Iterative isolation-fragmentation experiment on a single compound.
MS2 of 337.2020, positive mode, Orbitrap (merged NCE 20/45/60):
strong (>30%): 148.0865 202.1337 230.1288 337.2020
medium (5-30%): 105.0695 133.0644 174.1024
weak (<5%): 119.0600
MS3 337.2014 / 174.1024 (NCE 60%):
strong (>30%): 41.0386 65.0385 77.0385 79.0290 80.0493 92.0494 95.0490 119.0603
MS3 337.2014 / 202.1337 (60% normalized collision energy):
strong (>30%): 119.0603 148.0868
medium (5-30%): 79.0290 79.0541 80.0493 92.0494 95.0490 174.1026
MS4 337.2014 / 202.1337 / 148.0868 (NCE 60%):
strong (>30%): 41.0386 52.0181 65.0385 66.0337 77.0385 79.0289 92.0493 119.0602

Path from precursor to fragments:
C20H25N4O+, minus C10H13NO gives C10H12N3+
C20H25N4O+, minus C8H9NO gives C12H16N3+, minus C4H6 gives C8H10N3+
Q: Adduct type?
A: [M+H]+
Q: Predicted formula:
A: C20H24N4O
Q: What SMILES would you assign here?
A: Cc1cccc(NC(=O)C2CCN(c3ccc(C4CC4)nn3)CC2)c1
